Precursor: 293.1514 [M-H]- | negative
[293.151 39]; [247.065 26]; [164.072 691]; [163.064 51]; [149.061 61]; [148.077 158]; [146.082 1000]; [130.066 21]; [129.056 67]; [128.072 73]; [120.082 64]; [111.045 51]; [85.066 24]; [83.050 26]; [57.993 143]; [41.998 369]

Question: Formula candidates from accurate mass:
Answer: C8H22N8O2S (+0.1 ppm), C15H28ClFS (+0.8 ppm), C16H18N6 (-2.1 ppm), C15H22N2O4 (+2.4 ppm), C13H27O5P (-3.2 ppm); 11 CHNOPSFCl formulas within 5 ppm
Question: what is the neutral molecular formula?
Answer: C15H22N2O4
Question: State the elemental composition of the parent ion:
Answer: C15H21N2O4-
Question: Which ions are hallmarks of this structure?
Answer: 41.998 = cyanate
Question: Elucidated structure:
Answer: Cc1cc(C)cc(C(=O)NOCCCCCC(=O)NO)c1
Question: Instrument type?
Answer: Orbitrap ID-X
Question: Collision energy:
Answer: NCE 30
